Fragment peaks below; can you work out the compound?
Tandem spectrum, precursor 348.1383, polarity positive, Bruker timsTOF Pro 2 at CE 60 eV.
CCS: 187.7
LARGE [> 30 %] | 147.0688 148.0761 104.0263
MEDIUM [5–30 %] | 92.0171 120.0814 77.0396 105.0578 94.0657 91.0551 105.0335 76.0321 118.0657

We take [M+H]+, so the intact neutral weighs 348.1383 - 1.0073 = 347.1310 Da.
Taking C17H21N3O3S from the 71 candidates at 10 ppm (+1.9 ppm error, RDBE 9).
Product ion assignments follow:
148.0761 C9H10NO+, loss of C8H12N2O2S
147.0688 C9H9NO+, loss of C8H13N2O2S
120.0814 C8H10N+, loss of C9H12N2O3S
92.0171 C2H6NOS+, loss of C15H16N2O2
77.0396 C6H5+, loss of C11H17N3O3S; phenyl
Correct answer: CC1c2cccn2CCN1C(=O)c1ccc(S(=O)(=O)N(C)C)cc1 with formula C17H21N3O3S
